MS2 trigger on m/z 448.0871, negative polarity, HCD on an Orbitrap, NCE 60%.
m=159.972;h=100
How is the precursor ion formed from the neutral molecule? [M+HCOO]-
Formula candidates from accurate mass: C17H23Cl2N3O2S (+0.2 ppm), C12H20ClF2N5O4S (-0.9 ppm), C15H19ClF5N3S (-4.8 ppm), C24H10FN5O (+4.9 ppm); 94 CHNOPSFCl formulas within 5 ppm
Suggest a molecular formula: C17H23Cl2N3O2S
Substructures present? tertiary amine; urea; thioether; benzene ring; morpholine; aryl chloride
Resolved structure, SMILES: O=C(NCC1(N2CCOCC2)CCSCC1)Nc1ccc(Cl)c(Cl)c1
